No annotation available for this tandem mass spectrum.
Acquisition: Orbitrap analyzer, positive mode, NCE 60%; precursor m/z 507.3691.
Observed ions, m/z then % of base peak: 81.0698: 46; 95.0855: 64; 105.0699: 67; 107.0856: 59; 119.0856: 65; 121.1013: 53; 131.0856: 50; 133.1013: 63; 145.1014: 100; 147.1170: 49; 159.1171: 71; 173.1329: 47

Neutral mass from [M+H]+: 507.3691 - 1.0073 = 506.3618 Da.
Only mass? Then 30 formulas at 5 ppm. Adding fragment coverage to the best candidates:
C31H54OS2 +0.4 ppm, 100%
C31H46N4O2 -0.5 ppm, 100%
C30H50O6 +2.1 ppm, 100%
C27H42N10 +4.8 ppm, 100%
The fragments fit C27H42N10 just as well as C30H50O6, but the true formula is C30H50O6 (+2.1 ppm, RDBE 6).
Observed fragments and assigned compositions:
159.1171 C12H15+, loss of C18H36O6
145.1014 C11H13+, loss of C19H38O6
133.1013 C10H13+, loss of C20H38O6
119.0856 C9H11+, loss of C21H40O6
107.0856 C8H11+, loss of C22H40O6
105.0699 C8H9+, loss of C22H42O6
95.0855 C7H11+, loss of C23H40O6
Biosynthesis-based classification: Terpenoids > Triterpenoids
Has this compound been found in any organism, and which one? Gymnema sylvestre, Camellia sasanqua, Camellia oleifera and others
Final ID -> CC1(C)CC2C3=CCC4C5(C)CCC(O)C(C)(CO)C5CCC4(C)C3(C)CC(O)C2(CO)C(O)C1O | C30H50O6
